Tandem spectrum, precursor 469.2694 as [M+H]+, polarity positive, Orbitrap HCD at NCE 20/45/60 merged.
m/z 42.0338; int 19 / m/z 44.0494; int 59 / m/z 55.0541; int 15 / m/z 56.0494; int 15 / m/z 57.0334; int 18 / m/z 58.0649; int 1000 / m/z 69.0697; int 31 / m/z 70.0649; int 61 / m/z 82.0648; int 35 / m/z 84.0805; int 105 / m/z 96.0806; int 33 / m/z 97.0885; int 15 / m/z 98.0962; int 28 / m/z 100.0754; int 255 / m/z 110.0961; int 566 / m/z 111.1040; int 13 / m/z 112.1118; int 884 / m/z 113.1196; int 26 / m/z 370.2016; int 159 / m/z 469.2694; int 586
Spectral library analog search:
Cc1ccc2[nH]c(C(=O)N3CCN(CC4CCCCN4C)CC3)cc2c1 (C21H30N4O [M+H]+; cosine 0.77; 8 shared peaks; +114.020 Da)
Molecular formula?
C27H36N2O5
What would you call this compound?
I-CBP112
Connectivity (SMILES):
CCC(=O)N1CCOc2c(cc(-c3ccc(OC)c(OC)c3)cc2OCC2CCCN(C)C2)C1
